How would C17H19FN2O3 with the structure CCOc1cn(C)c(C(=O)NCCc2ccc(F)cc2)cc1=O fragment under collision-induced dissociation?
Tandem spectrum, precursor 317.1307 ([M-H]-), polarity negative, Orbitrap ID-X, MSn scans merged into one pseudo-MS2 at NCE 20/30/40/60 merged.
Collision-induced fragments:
* 152.071 172 C8H10NO2-
* 124.040 356 C6H6NO2-
* 122.025 760 C6H4NO2-
* 109.017 1000
* 94.030 126 C5H4NO-
* 81.022 439
* 78.035 132 C5H4N-
* 66.035 469
